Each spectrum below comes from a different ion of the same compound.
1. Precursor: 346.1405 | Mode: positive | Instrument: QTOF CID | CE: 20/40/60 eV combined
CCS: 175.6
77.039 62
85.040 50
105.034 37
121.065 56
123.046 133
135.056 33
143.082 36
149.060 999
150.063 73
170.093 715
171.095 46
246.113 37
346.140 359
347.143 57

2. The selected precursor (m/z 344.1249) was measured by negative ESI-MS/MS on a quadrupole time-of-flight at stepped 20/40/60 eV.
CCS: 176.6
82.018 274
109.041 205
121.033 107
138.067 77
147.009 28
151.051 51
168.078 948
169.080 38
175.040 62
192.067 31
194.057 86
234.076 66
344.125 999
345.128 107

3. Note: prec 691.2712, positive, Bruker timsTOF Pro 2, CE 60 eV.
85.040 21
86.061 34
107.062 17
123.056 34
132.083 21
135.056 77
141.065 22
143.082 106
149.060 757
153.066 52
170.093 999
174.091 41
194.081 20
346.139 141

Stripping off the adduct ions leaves 345.1332 from 346.1405 as [M+H]+, 345.1322 from 344.1249 as [M-H]-, 345.1320 from 691.2712 as [2M+H]+.
What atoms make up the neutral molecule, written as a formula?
C17H19N3O5
For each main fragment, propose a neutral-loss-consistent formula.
from the [2M+H]+ precursor, 346.139 C17H20N3O5+; 170.093 C7H12N3O2+; 149.060 C9H9O2+; 143.082 C6H11N2O2+; 135.056 C7H7N2O+
Compound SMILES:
O=C(Cc1ccc2c(c1)OCCO2)NC1COCC1Oc1cn[nH]c1
